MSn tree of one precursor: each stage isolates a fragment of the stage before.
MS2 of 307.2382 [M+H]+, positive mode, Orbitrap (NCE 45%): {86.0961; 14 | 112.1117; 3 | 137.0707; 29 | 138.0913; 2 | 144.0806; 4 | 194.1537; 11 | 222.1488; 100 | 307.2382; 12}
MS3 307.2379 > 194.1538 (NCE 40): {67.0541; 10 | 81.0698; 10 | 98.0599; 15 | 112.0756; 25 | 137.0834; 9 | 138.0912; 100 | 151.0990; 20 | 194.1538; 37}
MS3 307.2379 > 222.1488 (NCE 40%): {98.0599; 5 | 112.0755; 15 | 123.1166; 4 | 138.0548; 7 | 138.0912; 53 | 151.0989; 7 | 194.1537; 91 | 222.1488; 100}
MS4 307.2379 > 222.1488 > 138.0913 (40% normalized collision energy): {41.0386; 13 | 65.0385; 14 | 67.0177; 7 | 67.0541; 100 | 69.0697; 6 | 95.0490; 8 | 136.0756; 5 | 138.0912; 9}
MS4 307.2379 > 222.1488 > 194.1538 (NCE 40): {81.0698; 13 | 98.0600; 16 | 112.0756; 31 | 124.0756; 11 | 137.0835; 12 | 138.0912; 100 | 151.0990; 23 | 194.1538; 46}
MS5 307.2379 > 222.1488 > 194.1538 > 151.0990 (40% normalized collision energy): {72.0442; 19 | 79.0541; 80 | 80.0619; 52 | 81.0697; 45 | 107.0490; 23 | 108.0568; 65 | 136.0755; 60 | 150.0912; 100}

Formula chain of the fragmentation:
C18H31N2O2+ -(C6H11NO)-> C12H20NO+
C18H31N2O2+ -(C5H11N)-> C13H20NO2+ -(C5H8O)-> C8H12NO+
C18H31N2O2+ -(C5H11N)-> C13H20NO2+ -(CO)-> C12H20NO+ -(C3H7)-> C9H13NO+
formula	C18H30N2O2
smiles	C(CNC(=O)C12CCC(C)(C(=O)C1)C2(C)C)N1CCCCC1
